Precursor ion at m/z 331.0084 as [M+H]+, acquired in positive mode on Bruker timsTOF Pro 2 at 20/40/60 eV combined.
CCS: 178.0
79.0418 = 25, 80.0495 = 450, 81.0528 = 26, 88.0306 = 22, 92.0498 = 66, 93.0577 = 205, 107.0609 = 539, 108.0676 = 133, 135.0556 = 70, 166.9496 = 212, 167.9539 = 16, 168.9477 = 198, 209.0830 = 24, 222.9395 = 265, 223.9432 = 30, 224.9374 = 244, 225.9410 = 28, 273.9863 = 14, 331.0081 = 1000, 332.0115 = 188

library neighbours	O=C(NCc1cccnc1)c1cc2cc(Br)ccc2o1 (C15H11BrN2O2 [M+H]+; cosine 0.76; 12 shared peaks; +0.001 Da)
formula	C15H11BrN2O2
fragments	222.9395 C9H4BrO2+, 107.0609 C6H7N2+, 80.0495 C5H6N+
rdbe	11
smiles	c1cc(Br)cc2cc(C(=O)NCc3ccncc3)oc12
